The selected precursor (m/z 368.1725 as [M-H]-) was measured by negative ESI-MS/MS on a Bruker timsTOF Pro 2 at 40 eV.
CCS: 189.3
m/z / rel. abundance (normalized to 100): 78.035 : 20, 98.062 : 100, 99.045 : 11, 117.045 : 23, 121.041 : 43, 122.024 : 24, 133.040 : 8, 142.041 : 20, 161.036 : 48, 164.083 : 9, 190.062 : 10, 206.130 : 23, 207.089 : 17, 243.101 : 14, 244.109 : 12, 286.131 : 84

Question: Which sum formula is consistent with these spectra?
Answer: C19H23N5O3
Question: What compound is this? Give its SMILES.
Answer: O=C(NCC(=O)N1CCCCC1c1nnc(C2CCC2)o1)c1cccnc1
Question: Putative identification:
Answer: N-{2-[2-(5-cyclobutyl-1,3,4-oxadiazol-2-yl)piperidin-1-yl]-2-oxoethyl}pyridine-3-carboxamide
